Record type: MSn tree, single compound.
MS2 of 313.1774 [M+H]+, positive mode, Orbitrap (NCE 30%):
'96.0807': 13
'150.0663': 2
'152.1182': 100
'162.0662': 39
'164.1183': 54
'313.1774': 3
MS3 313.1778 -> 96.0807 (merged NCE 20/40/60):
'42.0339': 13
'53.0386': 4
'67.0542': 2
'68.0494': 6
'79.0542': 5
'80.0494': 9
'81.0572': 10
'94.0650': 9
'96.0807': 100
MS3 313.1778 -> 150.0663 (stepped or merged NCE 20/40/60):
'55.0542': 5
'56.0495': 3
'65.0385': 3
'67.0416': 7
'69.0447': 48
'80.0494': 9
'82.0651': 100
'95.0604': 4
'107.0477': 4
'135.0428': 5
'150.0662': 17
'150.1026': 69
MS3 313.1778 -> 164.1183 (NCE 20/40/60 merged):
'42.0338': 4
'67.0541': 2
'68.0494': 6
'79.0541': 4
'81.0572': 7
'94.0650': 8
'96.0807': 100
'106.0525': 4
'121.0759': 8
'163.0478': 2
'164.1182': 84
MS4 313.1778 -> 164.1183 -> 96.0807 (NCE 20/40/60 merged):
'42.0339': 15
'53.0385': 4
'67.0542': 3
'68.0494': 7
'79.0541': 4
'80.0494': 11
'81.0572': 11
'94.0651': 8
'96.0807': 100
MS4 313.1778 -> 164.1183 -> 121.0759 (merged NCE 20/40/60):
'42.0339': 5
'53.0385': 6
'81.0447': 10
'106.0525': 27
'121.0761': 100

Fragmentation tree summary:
C16H21N6O+ -(C10H11N5O)-> C6H10N+
C16H21N6O+ -(C9H13N3)-> C7H8N3O+
C16H21N6O+ -(C7H7N3O)-> C9H14N3+ -(C3H4N2)-> C6H10N+
C16H21N6O+ -(C7H7N3O)-> C9H14N3+ -(C2H5N)-> C7H9N2+
- Neutral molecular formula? C16H20N6O
- Top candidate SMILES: COc1ccc2[nH]c(CN3CCC(c4ncc[nH]4)CC3)nc2n1
